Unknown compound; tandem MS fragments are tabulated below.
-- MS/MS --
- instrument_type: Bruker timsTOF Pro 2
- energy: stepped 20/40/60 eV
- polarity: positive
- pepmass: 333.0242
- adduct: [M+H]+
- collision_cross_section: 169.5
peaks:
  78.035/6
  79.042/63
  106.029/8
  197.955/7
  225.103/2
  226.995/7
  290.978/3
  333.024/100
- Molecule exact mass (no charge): 332.0160
- Elemental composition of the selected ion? C15H14BrN2O2+
- Which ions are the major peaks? 197.955 C7H5BrNO+, 106.029 C6H4NO+, 79.042 C5H5N+
- Annotate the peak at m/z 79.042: C5H5N+
- Seeing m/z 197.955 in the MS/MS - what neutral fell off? C8H9NO
- Empirical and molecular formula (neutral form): C15H13BrN2O2
- Compute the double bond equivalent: 10
- Moieties: amide, benzene ring, pyridine, aryl bromide
- Proposed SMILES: CC1CN(C(=O)c2ccncc2)c2cc(Br)ccc2O1
- Annotated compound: 6-bromo-2-methyl-4-(pyridine-4-carbonyl)-3,4-dihydro-2H-1,4-benzoxazine
